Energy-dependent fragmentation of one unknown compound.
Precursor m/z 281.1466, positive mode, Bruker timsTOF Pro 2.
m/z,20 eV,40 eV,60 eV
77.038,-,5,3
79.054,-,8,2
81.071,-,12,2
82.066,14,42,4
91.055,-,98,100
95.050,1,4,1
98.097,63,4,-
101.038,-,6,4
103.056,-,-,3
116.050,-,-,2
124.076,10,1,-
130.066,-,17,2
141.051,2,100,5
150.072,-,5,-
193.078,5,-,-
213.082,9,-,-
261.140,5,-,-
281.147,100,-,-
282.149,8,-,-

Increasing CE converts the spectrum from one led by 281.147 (C15H19F2N2O+) to one led by 91.055 (C7H7+).
- Which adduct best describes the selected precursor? [M+H-CH3OH]+
- Molecular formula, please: C16H22F2N2O2
- Which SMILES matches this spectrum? COC1(C)CCN(C(=O)NC(c2ccccc2)C(F)F)CC1
